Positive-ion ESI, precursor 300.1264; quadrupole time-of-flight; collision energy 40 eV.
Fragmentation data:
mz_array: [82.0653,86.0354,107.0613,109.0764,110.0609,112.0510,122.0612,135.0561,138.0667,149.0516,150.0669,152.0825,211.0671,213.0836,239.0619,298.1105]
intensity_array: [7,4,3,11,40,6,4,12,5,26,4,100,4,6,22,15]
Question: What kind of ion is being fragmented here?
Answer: [M+H]+
Question: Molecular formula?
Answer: C15H14FN5O
Question: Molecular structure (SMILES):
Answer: N#Cc1ccc(N2CCC(c3cc(O)nc(N)n3)C2)c(F)c1
